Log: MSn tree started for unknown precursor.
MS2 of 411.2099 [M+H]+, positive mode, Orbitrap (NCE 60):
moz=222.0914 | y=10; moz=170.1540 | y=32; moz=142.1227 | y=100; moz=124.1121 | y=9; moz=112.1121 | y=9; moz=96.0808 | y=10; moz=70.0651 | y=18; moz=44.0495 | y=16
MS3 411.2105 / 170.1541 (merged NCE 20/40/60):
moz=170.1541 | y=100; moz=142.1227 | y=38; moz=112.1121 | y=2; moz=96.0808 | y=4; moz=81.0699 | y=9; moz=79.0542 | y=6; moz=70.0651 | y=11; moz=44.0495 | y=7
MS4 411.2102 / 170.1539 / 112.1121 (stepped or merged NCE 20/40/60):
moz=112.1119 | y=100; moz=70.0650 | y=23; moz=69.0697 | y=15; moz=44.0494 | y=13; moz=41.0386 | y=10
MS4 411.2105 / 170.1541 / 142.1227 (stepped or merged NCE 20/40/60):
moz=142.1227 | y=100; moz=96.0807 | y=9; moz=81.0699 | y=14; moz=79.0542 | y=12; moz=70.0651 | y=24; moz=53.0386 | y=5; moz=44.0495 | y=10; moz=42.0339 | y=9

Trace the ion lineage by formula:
C24H31N2O2S+, minus C14H11NOS gives C10H20NO+, minus C3H6O gives C7H14N+
C24H31N2O2S+, minus C14H11NOS gives C10H20NO+, minus C2H4 gives C8H16NO+
Which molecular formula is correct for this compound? C24H30N2O2S
Compound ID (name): Piperacetazine
Molecular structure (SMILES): CC(=O)c1ccc2c(c1)N(CCCN1CCC(CCO)CC1)c1ccccc1S2
